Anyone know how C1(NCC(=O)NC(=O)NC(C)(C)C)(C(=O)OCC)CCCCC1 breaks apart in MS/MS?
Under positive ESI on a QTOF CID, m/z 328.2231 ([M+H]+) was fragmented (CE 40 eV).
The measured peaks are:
mz | INTENSITY | Ion
110.0966 | 100 | C7H12N+
181.0978 | 86 | C9H13N2O2+
81.0698 | 67 | C6H9+
155.1185 | 66 | C8H15N2O+
156.1388 | 36 | C9H18NO+
127.0757 | 21 | C7H11O2+
109.0651 | 11 | C7H9O+
79.0542 | 8 | C6H7+
101.0344 | 7 | C3H5N2O2+
